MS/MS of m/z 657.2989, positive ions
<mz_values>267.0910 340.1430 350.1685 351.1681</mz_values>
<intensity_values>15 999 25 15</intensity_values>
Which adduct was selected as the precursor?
[2M+Na]+
Q: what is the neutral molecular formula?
C17H20FN3O2
Fragmentation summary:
340.1430 C17H20FN3NaO2+
Which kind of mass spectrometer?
Bruker timsTOF Pro 2
Energy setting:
40 eV
Collision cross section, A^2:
248.9
